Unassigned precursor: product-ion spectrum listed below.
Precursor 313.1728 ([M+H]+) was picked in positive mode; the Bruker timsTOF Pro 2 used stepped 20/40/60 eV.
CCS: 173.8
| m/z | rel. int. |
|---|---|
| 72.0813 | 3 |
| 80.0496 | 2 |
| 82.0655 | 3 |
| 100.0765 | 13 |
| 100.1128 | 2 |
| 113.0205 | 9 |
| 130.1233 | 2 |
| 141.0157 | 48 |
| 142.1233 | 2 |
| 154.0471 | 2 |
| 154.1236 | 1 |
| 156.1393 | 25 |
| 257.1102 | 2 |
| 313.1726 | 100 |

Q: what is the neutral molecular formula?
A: C16H22F2N2O2
Q: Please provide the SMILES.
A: CC(C)CN1CCOC(CNC(=O)c2c(F)cccc2F)C1
